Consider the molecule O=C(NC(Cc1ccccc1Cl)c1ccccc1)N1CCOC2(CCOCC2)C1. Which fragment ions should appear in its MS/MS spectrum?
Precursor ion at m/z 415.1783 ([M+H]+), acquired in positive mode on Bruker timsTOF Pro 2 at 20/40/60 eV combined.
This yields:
m/z (Th): 158.118, 415.179, 179.086, 180.094, 215.063, 97.066, 137.016, 165.070, 178.078, 201.124, 103.055, 140.108, 102.047, 79.055, 128.108, 67.055
abundance: 100, 94, 62, 61, 56, 28, 24, 22, 20, 19, 8, 4, 3, 3, 3, 2
ann: C8H16NO2+, C23H28ClN2O3+, C14H11+, C14H12+, C14H12Cl+, C6H9O+, C8H6Cl+, -, C14H10+, C9H17N2O3+, C8H7+, C8H14NO+, C8H6+, C6H7+, C7H14NO+, C5H7+
